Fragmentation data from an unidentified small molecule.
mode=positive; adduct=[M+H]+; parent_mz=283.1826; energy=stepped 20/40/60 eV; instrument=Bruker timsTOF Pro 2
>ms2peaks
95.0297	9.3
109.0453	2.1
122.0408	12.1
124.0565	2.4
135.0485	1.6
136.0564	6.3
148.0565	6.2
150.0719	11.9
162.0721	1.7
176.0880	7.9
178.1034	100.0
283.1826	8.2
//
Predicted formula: C15H23FN2O2. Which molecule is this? 1-{[1-(3-fluorophenyl)piperidin-3-yl]amino}butane-2,3-diol. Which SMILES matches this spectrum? CC(O)C(O)CNC1CCCN(c2cccc(F)c2)C1.
